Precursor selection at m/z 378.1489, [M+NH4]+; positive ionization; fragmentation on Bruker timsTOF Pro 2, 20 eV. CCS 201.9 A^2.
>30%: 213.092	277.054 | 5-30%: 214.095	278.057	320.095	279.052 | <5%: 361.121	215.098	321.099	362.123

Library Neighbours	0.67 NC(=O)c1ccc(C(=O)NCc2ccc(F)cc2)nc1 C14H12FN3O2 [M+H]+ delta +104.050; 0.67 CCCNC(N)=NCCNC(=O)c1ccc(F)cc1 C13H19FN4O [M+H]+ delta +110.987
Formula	C18H20N2O4S
Precursor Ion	C18H24N3O4S+
Fragments	361.121 C18H21N2O4S+; 320.095 C16H18NO4S+; 277.054 C14H13O4S+; 213.092 C14H13O2+
Neutral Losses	H3N (ammonia from the adduct) to 361.121
Smiles	CCOc1ccc(Oc2ccc(S(=O)(=O)NC(C)CC#N)cc2)cc1
